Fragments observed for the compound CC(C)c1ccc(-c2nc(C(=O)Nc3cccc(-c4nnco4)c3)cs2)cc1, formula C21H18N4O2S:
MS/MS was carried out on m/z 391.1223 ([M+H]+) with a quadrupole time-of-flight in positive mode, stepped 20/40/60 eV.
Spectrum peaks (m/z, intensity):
130.066 7
158.097 2
160.022 11 C9H6NS+
187.046 3 C11H9NS+
202.069 24 C12H12NS+
230.064 100 C13H12NOS+
248.075 7
391.123 17 C21H19N4O2S+
CCS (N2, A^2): 202.5
